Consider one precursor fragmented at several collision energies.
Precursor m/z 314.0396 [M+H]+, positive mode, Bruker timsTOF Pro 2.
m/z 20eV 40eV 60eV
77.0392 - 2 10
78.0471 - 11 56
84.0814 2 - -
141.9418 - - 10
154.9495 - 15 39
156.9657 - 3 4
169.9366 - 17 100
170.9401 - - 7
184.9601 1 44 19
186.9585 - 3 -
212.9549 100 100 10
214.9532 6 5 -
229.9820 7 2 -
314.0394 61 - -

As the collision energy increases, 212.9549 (C8H6BrO2+) gives way to 169.9366 (C6H3BrO+) as the dominant ion.
Question: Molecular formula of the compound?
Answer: C13H16BrNO3
Question: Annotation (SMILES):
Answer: COc1ccc(Br)c(C(=O)NC2CCOC2C)c1
